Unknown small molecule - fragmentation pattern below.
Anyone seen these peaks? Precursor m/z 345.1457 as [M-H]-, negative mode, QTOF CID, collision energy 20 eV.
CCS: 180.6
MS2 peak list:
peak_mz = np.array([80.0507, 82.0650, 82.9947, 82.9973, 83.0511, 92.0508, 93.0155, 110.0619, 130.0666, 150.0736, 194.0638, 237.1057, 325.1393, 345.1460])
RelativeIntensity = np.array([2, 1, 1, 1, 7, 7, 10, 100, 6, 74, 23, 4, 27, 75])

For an [M-H]- ion, the uncharged species has mass 345.1457 + 1.0073 = 346.1530 Da.
Mass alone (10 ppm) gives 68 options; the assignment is C16H24F2N2O2S, error +0.9 ppm, RDBE 5.
My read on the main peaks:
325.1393 C16H22FN2O2S-, loss of hydrogen fluoride (FH)
237.1057 C12H17N2OS-, loss of C4H6F2O
194.0638 C10H12NOS-, loss of C6H11F2NO
150.0736 C6H10F2NO-, loss of C10H13NOS
93.0155 C3H3F2O-, loss of C13H20N2OS
92.0508 C6H6N-, loss of C10H17F2NO2S
83.0511 C5H7O-, loss of C11H16F2N2OS
Suggested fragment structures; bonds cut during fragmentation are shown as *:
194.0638 *C(=O)NC(CC(C)C)c1cccs1
150.0736 *N1CCOC(C)(C(F)F)C1
93.0155 *OC(*)(C)C(F)F
The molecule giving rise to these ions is CC(C)CC(NC(=O)N1CCOC(C)(C(F)F)C1)c1cccs1 (C16H24F2N2O2S).
